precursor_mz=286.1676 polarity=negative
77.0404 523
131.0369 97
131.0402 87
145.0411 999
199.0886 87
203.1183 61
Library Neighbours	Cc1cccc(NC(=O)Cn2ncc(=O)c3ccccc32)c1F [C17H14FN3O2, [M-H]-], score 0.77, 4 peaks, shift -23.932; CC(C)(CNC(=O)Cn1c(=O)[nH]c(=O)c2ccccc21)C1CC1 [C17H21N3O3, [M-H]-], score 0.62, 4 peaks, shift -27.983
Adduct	[M-H]-
Neutral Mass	287.1746
Candidate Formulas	C15H21N5O (+0.9 ppm), C15H29NS2 (+2.6 ppm), C12H22FN5O2 (-3.1 ppm); 9 CHNOPSFCl formulas within 10 ppm
Formula	C15H21N5O
Smiles	C(Nc1ccccc1C(=O)NC(C)CC)c1nncn1C
Instrument	Bruker timsTOF Pro 2
Collision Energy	40 eV
Ccs	169.1
